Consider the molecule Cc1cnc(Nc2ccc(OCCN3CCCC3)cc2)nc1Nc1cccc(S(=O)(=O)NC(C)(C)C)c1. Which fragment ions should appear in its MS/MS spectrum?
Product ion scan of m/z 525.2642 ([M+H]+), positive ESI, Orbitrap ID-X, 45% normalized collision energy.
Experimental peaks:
**BIG PEAKS (>30%)** 98.096 [C6H12N+]
**MID-SIZE PEAKS (5-30%)** 84.080 [C5H10N+]
**SMALL PEAKS (<5%)** 56.049 [C3H6N+], 71.073 [C4H9N+], 70.065 [C4H8N+]
